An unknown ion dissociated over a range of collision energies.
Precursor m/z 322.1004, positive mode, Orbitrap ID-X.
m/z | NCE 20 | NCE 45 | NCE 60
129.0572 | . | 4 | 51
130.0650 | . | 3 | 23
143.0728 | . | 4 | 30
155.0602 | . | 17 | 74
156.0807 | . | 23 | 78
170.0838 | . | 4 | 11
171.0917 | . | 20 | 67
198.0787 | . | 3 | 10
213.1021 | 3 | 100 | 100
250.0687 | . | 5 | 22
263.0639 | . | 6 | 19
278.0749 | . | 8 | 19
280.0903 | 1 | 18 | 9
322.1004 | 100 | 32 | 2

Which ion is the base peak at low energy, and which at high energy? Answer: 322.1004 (C18H16N3OS+) and 213.1021 (C13H13N2O+), respectively.
{"adduct": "[M+H]+", "fragments": "280.0903 C16H14N3S+, 278.0749 C16H12N3S+, 263.0639 C16H11N2S+, 250.0687 C16H12NS+, 213.1021 C13H13N2O+, 171.0917 C11H11N2+, 170.0838 C11H10N2+, 156.0807 C11H10N+", "formula": "C18H15N3OS", "smiles": "C(C)(=O)N1N=C(c2cccs2)CC1c1ccc2ncccc2c1"}
